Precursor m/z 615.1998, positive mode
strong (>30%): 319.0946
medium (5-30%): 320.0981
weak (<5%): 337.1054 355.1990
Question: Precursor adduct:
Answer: [2M+Na]+
Question: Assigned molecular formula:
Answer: C18H16O4
Question: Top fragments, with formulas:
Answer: 319.0946 C18H16NaO4+
Question: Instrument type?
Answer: Bruker timsTOF Pro 2
Question: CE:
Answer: stepped 20/40/60 eV
Question: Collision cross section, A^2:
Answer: 247.4
